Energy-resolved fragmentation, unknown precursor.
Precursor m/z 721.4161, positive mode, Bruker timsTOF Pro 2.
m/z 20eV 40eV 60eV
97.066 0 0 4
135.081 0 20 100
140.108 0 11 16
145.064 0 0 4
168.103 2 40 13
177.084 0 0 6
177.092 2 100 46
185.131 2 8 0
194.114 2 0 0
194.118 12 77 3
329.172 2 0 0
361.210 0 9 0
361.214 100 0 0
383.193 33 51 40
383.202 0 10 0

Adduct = [2M+H]+
Fragments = 361.214 C20H29N2O4+; 194.118 C11H16NO2+; 177.092 C11H13O2+; 168.103 C9H14NO2+
Formula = C20H28N2O4
Smiles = C(=O)(NC(CC(=O)OC)c1ccc(C)cc1)C(C)NC(=O)C1CCCC1
